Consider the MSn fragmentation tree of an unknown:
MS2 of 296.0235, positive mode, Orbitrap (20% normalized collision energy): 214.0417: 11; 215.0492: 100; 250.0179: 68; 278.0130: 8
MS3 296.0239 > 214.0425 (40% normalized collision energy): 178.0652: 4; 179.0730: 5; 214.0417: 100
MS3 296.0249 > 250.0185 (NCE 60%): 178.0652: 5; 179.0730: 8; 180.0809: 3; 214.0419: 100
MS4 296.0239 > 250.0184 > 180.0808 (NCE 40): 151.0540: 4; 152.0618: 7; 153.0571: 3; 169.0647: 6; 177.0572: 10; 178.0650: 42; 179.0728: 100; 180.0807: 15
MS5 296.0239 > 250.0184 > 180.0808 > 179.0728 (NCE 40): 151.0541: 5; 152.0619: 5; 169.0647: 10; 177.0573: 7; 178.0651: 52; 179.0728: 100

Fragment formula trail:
C14H12Cl2NO2+ -(CH3ClO2)-> C13H9ClN+
C14H12Cl2NO2+ -(CH2O2)-> C13H10Cl2N+ -(Cl2)-> C13H10N+ -(H)-> C13H9N+
adduct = [M+H]+
formula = C14H11Cl2NO2
class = Benzene and substituted derivatives / Halobenzenes
smiles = O=C(O)Cc1ccccc1Nc1c(Cl)cccc1Cl
name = diclofenac
